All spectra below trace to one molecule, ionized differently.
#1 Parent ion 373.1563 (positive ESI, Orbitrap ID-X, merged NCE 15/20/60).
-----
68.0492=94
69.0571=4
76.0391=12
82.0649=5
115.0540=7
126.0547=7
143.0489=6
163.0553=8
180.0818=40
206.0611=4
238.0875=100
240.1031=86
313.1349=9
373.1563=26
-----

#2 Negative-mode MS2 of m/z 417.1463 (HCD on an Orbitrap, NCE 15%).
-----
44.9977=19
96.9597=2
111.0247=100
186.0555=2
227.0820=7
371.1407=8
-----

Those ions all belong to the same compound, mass 372.1490 from 373.1563 as [M+H]+; 372.1481 from 417.1463 as [M+HCOO]-.
Formula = C20H21FN2O4
Fragments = from the [M+HCOO]- precursor, 371.1407 C20H20FN2O4-, 227.0820 C13H11N2O2-, 111.0247 C6H4FO-, 44.9977 CHO2-
Smiles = COC(=O)C1CC(Oc2ccccc2F)CN1C(=O)Nc1cccc(C)c1
